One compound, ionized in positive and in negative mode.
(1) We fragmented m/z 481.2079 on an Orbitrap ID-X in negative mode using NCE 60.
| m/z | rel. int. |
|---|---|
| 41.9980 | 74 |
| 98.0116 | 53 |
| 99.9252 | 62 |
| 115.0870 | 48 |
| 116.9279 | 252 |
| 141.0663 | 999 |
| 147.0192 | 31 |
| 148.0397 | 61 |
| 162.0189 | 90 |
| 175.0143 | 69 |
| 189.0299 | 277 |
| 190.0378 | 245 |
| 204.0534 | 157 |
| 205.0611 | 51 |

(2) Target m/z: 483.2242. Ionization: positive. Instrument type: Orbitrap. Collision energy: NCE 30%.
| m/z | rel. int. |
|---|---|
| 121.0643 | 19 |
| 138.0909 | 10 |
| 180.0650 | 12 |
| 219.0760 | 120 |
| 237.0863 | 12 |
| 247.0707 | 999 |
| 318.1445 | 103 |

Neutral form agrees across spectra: 482.2152 from 481.2079 as [M-H]-, 482.2169 from 483.2242 as [M+H]+.
1. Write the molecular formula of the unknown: C25H30N4O6
2. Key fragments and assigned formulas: from the [M+H]+ precursor, 318.1445 C16H20N3O4+, 247.0707 C12H11N2O4+, 219.0760 C11H11N2O3+
3. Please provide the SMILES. COc1cc2ncn(CC(=O)NC(C(=O)NCCc3ccc(O)cc3)C(C)C)c(=O)c2cc1OC
